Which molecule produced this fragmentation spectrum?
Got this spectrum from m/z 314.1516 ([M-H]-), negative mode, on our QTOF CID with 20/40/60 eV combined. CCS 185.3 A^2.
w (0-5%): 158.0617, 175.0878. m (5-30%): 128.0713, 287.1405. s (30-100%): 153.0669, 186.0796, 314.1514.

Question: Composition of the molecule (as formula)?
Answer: C17H21N3O3
Question: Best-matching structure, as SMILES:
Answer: Cc1ccc(C(=O)NCc2nnc(C3CCCOC3)o2)c(C)c1
